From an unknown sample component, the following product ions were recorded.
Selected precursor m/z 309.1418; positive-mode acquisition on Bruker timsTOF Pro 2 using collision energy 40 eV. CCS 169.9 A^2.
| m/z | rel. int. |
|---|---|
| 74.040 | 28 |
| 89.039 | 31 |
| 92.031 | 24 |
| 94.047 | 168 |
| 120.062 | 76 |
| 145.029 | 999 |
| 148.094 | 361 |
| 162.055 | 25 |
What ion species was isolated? [M+H]+. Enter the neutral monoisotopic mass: 308.1336. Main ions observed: 148.094 C7H12F2N+, 145.029 C9H5O2+, 120.062 C5H8F2N+, 94.047 C3H6F2N+, 89.039 C7H5+. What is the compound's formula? C16H18F2N2O2. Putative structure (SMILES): O=C(NCC1CCCN1CC(F)F)c1coc2ccccc12.
